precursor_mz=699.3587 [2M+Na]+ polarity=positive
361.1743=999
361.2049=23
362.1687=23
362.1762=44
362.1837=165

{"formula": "C18H22N6O", "instrument": "Bruker timsTOF Pro 2", "collision_energy": "40 eV", "ccs": "273.0"}
